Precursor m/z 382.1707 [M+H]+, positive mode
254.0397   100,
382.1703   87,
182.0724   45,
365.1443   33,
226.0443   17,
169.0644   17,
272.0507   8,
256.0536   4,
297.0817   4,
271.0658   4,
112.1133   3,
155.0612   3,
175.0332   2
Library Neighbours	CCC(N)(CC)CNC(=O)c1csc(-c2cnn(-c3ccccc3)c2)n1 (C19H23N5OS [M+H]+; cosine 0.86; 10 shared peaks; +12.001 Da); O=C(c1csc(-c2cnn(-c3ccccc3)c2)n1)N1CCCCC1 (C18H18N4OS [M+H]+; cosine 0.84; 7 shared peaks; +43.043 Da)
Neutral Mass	381.1623
Candidate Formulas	C20H23N5OS (+2.9 ppm), C19H25ClFN3O2 (+3.9 ppm), C18H25FN3O3P (+4.4 ppm); 79 CHNOPSFCl formulas within 10 ppm
Formula	C20H23N5OS
Fragments	365.1443 C20H21N4OS+, 297.0817 C15H13N4OS+, 271.0658 C13H11N4OS+, 256.0536 C13H10N3OS+, 254.0397 C13H8N3OS+, 226.0443 C12H8N3S+, 112.1133 C7H14N+
Groups	amide; primary amine; benzene ring; piperidine; pyrazole; thiazole
Smiles	CC(N)C1CCCN(C(=O)c2csc(-c3cnn(-c4ccccc4)c3)n2)C1
Instrument	Bruker timsTOF Pro 2
Collision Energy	stepped 20/40/60 eV
Ccs	200.5
